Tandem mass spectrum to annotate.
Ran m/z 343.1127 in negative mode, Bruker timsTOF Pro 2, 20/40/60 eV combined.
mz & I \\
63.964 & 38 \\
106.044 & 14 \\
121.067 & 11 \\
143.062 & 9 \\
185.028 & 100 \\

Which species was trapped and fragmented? [M-H]-
Neutral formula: C18H20N2O3S
Report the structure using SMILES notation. CCN(c1ccc2[nH]ccc2c1)S(=O)(=O)Cc1cccc(OC)c1
